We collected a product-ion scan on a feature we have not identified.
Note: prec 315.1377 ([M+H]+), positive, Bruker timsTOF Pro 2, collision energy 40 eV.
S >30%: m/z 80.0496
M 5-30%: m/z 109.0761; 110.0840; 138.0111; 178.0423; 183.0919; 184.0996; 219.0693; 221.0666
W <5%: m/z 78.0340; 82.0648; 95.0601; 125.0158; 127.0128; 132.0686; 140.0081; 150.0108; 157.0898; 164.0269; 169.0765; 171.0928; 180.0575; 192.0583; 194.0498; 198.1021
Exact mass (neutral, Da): 314.1298
Write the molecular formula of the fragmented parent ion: C17H20ClN4+
Interpreted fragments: 219.0693 C12H12ClN2+; 110.0840 C6H10N2+; 80.0496 C5H6N+
What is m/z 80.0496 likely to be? C5H6N+
What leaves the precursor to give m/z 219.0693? C5H8N2
Notable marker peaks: 125.0158 = chlorobenzyl
Write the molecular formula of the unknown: C17H19ClN4
Unsaturation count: 10
Structural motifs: aniline nitrogen, benzene ring, pyrazole, aryl chloride
Putative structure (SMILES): CC(C)c1c(NCc2cc[nH]c2)cnn1-c1ccccc1Cl
